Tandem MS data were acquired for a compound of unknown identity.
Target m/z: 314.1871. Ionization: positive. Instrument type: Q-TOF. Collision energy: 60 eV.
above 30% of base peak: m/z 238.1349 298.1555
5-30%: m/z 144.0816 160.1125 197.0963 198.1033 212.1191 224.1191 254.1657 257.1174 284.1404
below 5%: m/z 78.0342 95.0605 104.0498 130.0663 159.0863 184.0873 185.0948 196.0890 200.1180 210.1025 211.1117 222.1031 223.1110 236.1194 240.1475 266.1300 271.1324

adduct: [M+H]+
formula: C18H23N3O2
smiles: COC(=O)C1CCn2c(nnc2-c2ccc(C(C)(C)C)cc2)C1
